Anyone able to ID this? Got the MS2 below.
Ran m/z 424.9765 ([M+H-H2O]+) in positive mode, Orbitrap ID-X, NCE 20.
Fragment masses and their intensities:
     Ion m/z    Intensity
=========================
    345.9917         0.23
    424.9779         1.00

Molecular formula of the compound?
C17H12Cl2N2O6S
Connectivity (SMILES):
CS(=O)(=O)Oc1ccc2c(NC(N)=O)c(C(=O)c3ccc(Cl)cc3Cl)oc2c1
Exam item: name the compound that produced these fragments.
Lirimilast
